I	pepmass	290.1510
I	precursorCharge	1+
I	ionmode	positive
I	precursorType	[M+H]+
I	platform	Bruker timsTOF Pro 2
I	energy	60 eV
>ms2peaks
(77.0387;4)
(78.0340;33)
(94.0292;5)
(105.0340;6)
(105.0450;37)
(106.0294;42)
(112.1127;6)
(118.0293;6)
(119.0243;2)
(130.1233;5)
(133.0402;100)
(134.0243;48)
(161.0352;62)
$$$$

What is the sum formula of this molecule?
C15H19N3O3
Main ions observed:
161.0352 C8H5N2O2+; 133.0402 C7H5N2O+; 118.0293 C7H4NO+; 112.1127 C7H14N+; 105.0450 C6H5N2+; 105.0340 C7H5O+; 94.0292 C5H4NO+; 78.0340 C5H4N+
List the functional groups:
amide; alcohol; pyrrolidine; furan; pyrazole
Structure, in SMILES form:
CC1CN(C(=O)c2cc(-c3ccoc3)n[nH]2)CC1(C)CO
Compound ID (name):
{1-[3-(furan-3-yl)-1H-pyrazole-5-carbonyl]-3,4-dimethylpyrrolidin-3-yl}methanol
